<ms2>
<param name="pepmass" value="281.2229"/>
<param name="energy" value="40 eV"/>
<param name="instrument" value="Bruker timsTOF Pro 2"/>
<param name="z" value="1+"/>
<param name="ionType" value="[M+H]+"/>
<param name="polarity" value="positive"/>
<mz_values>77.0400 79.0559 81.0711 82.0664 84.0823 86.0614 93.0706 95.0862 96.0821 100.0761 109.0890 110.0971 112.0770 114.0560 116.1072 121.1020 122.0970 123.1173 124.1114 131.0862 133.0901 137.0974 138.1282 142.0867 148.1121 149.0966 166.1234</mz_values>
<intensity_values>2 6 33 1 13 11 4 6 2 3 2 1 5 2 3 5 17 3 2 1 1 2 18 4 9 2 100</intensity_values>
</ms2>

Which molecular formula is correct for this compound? C16H28N2O2
Inferred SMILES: COC1CCN(C(=O)N2CCCC23CCCCC3)CC1
